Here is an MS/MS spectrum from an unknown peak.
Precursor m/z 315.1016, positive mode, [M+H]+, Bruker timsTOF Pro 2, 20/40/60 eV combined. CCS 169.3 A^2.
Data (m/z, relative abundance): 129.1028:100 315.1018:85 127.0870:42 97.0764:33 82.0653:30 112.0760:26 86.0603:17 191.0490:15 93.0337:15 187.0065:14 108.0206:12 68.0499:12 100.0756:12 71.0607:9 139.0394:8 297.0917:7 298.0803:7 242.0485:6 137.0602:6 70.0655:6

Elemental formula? C13H18N2O5S. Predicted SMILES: O(C)c1cccc(O)c1S(=O)(=O)N1CC(NC2COC2)C1.
